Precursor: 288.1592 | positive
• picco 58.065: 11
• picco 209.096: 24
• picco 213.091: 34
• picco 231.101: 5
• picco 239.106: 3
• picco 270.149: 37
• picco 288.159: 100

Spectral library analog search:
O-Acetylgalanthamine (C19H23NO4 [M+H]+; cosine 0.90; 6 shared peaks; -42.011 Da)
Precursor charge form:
[M+H]+
How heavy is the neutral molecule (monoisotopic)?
287.1521
Molecular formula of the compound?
C17H21NO3
Classify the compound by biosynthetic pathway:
Alkaloids; Tyrosine alkaloids
Report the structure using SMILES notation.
COc1ccc2c3c1OC1CC(O)C=CC31CCN(C)C2
Any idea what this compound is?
Epigalantamine
Source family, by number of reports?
Amaryllidaceae
Instrument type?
Orbitrap ID-X
Which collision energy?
NCE 20%
